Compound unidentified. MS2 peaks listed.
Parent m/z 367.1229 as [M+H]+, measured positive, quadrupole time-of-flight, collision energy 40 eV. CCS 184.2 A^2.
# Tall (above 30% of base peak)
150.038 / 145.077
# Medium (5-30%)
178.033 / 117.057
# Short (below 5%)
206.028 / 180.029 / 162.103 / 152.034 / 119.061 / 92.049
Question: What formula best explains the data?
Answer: C19H18N4O2S
Question: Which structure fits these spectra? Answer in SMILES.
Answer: N(C(=O)CN1C(=O)CSc2ccccc21)C(C)c1nc2ccccc2[nH]1
